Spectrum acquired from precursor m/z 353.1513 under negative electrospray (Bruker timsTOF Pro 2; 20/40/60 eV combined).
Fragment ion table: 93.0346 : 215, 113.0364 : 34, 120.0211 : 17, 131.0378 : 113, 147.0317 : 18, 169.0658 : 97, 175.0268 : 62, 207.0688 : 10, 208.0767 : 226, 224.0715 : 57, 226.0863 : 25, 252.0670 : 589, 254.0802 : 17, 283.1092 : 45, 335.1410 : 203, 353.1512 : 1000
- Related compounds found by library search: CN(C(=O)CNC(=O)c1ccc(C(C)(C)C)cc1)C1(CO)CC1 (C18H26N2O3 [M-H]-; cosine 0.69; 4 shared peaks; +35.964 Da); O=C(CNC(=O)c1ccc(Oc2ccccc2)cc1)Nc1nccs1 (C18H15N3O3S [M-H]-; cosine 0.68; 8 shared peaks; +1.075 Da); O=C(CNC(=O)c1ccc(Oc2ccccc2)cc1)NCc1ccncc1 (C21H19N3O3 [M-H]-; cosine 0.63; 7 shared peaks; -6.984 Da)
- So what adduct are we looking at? [M-H]-
- Possible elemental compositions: C20H22N2O4 (+1.7 ppm), C17H29ClF2OS (-2.8 ppm), C12H26N4O6S (+3.6 ppm), C10H21ClF2N10 (-6.1 ppm), C10H23ClF4N6O (+7.8 ppm); 67 CHNOPSFCl formulas within 10 ppm
- What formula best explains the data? C20H22N2O4
- Structure, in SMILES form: O=C(NCC(=O)N1CCCC(O)C1)c1ccc(Oc2ccccc2)cc1
